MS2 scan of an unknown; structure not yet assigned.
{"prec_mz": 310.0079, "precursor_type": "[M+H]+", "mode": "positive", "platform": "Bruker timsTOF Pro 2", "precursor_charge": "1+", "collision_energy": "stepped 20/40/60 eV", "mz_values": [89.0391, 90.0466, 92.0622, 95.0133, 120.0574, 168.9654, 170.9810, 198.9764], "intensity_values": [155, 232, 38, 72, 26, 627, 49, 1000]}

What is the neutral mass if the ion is [M+H]+? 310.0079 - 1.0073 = 309.0006 Da.
Allowing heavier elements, C13H12BrNO3 fits at +1.8 ppm (RDBE 8).
Explained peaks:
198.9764 C8H8BrO+, loss of C5H5NO2
168.9654 C7H6Br+, loss of C6H7NO3
95.0133 C5H3O2+, loss of C8H10BrNO
90.0466 C7H6+, loss of C6H7BrNO3
89.0391 C7H5+, loss of C6H8BrNO3
Product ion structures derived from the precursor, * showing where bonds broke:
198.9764 *Cc1cc(Br)ccc1OC
168.9654 *Cc1cc(Br)ccc1*
95.0133 *C(=O)c1ccco1
Formula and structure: C13H12BrNO3; COc1ccc(Br)cc1CNC(=O)c1ccco1
